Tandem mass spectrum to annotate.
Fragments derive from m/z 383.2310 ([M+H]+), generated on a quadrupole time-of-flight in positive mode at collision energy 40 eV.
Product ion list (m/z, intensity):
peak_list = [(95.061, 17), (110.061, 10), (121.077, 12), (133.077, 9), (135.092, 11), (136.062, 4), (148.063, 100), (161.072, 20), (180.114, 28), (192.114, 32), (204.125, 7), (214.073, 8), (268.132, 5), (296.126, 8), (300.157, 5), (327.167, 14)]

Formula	C19H26N8O
Smiles	n1cnc2c(cnn2C(C)(C)C)c1NCC1CC(=O)N(C)C1c1cnn(C)c1
